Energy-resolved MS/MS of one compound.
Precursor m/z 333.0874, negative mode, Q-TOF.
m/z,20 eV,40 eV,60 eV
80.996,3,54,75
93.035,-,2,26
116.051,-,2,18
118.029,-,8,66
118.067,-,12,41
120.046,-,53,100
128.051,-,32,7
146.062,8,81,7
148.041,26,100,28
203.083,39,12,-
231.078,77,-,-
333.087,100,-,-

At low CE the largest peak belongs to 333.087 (C14H13F4N2O3-); by high CE, 120.046 (C7H6NO-) is largest.
adduct	[M-H]-
fragments	231.078 C12H11N2O3-, 203.083 C11H11N2O2-, 148.041 C8H6NO2-, 128.051 C9H6N-, 120.046 C7H6NO-, 118.067 C8H8N-, 118.029 C7H4NO-, 116.051 C5H7FNO-
formula	C14H14F4N2O3
smiles	FC(F)C(F)(F)C(=O)NCCCN1C(=O)COc2ccccc21
